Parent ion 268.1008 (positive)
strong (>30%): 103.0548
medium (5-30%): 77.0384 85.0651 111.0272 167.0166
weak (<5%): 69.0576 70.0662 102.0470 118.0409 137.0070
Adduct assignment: [M+H]+. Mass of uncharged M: 267.0929. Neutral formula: C13H17NO3S. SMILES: COC1CC(NC2CS(=O)(=O)c3ccccc32)C1. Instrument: Bruker timsTOF Pro 2. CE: 40 eV. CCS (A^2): 157.0.
